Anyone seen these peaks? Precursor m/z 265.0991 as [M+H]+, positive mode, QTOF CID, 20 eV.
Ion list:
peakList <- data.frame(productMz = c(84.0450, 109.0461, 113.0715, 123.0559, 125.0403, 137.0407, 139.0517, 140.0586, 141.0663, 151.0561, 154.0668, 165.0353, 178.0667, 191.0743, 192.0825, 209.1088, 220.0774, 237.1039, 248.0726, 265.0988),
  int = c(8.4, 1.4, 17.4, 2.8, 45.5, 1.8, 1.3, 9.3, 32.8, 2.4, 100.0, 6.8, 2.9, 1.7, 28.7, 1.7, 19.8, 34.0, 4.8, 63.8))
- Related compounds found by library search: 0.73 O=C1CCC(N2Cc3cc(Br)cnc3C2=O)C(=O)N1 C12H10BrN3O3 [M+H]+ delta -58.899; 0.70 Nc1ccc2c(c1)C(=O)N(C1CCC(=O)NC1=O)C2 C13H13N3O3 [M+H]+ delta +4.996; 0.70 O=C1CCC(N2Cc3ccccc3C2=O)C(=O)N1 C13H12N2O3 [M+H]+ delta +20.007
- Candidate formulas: C14H17O3P (+1.1 ppm), C13H13FN2O3 (+3.0 ppm), C12H18ClFO3 (-3.9 ppm), C8H13F5N2O2 (+8.0 ppm), C13H16ClF3 (+9.7 ppm); 26 CHNOPSFCl formulas within 10 ppm
- Elemental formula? C13H13FN2O3
- Determine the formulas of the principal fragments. 237.1039 C12H14FN2O2+, 220.0774 C12H11FNO2+, 192.0825 C11H11FNO+, 154.0668 C8H9FNO+, 141.0663 C6H9N2O2+, 125.0403 C7H6FO+, 113.0715 C5H9N2O+, 84.0450 C4H6NO+
- Double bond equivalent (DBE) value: 8
- Candidate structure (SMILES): O=C1NC2(CC2)C(=O)NC1Cc1ccc(O)c(F)c1
